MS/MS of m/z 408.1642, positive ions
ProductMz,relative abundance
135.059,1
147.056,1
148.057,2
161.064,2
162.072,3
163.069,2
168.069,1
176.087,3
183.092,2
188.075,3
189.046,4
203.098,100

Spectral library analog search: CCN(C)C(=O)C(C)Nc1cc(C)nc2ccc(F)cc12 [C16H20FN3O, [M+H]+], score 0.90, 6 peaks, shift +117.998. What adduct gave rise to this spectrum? [M+H]+. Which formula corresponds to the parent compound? C22H19F2N5O. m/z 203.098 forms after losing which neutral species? C10H8FN3O. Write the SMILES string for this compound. Cc1cnn(-c2ccc(C(C)NC(=O)c3c[nH]nc3-c3ccccc3F)cc2F)c1. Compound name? N-{1-[3-fluoro-4-(4-methyl-1H-pyrazol-1-yl)phenyl]ethyl}-3-(2-fluorophenyl)-1H-pyrazole-4-carboxamide. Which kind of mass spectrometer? Bruker timsTOF Pro 2. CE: 40 eV. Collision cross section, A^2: 201.6.
